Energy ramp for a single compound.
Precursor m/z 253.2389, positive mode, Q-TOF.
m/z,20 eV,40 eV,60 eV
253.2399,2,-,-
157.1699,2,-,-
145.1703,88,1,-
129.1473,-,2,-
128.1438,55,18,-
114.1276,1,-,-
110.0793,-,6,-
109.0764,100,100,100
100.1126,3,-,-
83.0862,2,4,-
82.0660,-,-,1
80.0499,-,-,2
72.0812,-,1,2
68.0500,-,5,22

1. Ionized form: [M+H]+
2. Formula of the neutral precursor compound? C14H28N4
3. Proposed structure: Cc1n[nH]c(C)c1CNCC(CC(C)C)N(C)C
